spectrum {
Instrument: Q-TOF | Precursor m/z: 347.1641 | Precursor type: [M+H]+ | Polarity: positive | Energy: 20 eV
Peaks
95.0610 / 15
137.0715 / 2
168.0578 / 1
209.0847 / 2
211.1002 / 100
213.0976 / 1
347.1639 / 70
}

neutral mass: 346.1560
formula: C18H23ClN4O
smiles: CC1CN(c2cccc(Cl)c2)CCN1C(=O)CCc1cnn(C)c1
name: 1-[4-(3-chlorophenyl)-2-methylpiperazin-1-yl]-3-(1-methyl-1H-pyrazol-4-yl)propan-1-one
